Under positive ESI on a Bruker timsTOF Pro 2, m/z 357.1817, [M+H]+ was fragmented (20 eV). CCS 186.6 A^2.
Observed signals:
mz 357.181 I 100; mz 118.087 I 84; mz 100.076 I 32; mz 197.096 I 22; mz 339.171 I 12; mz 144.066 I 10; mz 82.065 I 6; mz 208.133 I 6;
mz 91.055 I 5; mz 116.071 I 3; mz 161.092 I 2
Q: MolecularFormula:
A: C20H24N2O4
Q: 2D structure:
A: c1(COc2cccc(CNC(=O)N3CCC(O)(CO)C3)c2)ccccc1
